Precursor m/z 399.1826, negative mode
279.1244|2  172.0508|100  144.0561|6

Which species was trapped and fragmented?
[M-H]-
Q: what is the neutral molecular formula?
C24H24N4O2
Fragment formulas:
172.0508 C9H6N3O-, 144.0561 C8H6N3-
In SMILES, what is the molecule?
c1(C(O)CN(Cc2ccccc2)C(=O)CCc2nc3ncccc3[nH]2)ccccc1
Which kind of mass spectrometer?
Orbitrap ID-X
Energy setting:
NCE 30%
